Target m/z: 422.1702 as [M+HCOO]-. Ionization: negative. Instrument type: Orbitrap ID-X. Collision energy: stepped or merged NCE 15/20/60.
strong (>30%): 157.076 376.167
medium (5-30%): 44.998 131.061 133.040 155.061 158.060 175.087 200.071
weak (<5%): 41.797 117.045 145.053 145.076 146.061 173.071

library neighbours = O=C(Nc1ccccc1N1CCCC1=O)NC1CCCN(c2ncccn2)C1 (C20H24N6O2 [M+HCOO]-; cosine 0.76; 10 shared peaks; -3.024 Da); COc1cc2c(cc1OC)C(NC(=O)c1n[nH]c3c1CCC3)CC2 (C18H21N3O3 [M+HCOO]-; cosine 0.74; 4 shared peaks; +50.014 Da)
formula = C22H23N3O3
rdbe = 13
groups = amide; lactam; benzene ring
smiles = O=C1Cc2cc(CCCC(=O)Nc3ccccc3N3CCCC3=O)ccc2N1
